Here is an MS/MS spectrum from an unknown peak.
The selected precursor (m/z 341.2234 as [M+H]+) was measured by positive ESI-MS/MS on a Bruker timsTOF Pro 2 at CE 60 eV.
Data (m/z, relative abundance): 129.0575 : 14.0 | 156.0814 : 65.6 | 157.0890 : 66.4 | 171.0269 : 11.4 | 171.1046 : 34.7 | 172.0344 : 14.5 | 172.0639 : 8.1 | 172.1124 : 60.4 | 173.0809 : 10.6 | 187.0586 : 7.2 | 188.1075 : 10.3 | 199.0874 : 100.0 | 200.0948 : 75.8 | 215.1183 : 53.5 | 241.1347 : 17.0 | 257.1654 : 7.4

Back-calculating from [M+H]+, 341.2234 - 1.0073 yields a neutral mass of 340.2161 Da.
10 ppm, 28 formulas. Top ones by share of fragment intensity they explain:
C21H28N2O2 +3.1 ppm, 92%
C16H29ClN6 +5.6 ppm, 49%
C14H25FN8O +7.6 ppm, 53%
Record: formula C21H28N2O2; mass accuracy +3.1 ppm; RDBE 9; chosen by fragment support.
Peak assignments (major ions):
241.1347 C15H17N2O+, loss of C6H12O
215.1183 C13H15N2O+, loss of C8H14O
172.1124 C12H14N+, loss of C9H15NO2
171.1046 C12H13N+, loss of C9H16NO2
157.0890 C11H11N+, loss of C10H18NO2
156.0814 C11H10N+, loss of C10H19NO2
129.0575 C9H7N+, loss of C12H22NO2
The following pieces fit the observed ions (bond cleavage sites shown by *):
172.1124 *c1cc(C(C)C)nc2ccccc12
171.1046 *c1cc(C(C)C)nc2ccccc12
129.0575 *c1cc(*)c2ccccc2n1
Structure: c1(C(=O)N(C(C)C)C2CCOCC2)cc(C(C)C)nc2ccccc12 (C21H28N2O2).
